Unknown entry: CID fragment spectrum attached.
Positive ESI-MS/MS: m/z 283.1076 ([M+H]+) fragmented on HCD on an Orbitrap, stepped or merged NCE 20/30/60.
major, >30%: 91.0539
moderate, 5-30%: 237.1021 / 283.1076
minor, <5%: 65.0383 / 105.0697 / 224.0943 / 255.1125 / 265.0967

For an [M+H]+ ion, the uncharged species has mass 283.1076 - 1.0073 = 282.1003 Da.
Neutral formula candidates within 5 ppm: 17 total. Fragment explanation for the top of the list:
C16H14N2O3 -0.4 ppm, 100%
C7H16FN6O3P -0.8 ppm, 100%
C12H18F3O2P +2.4 ppm, 84%
C11H15ClN6O +2.6 ppm, 86%
Candidate C16H14N2O3 preferred (-0.4 ppm, RDBE 11); candidates such as C7H16FN6O3P achieve the same coverage only with more heteroatom kinds.
Observed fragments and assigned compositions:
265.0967 C16H13N2O2+, loss of water (H2O)
255.1125 C15H15N2O2+, loss of carbon monoxide (CO)
237.1021 C15H13N2O+, loss of formic acid (or H2O + CO) (CH2O2)
224.0943 C14H12N2O+, loss of C2H3O2
91.0539 C7H7+, loss of C9H8N2O3; benzyl/tropylium
Final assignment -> bendazac, C16H14N2O3, O=C(O)COc1nn(Cc2ccccc2)c2ccccc12
Compound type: Benzopyrazoles / Indazoles
